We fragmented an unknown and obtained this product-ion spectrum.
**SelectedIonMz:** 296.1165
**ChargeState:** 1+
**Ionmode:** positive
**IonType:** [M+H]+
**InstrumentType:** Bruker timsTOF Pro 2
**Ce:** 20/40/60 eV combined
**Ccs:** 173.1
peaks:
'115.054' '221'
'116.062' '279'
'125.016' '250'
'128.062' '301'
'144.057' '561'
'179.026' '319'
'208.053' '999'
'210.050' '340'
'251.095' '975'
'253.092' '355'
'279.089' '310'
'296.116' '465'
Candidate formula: C14H18ClN3O2
Predicted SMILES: CC(NC(=O)C1CNCC1c1ccc(Cl)cc1)C(N)=O
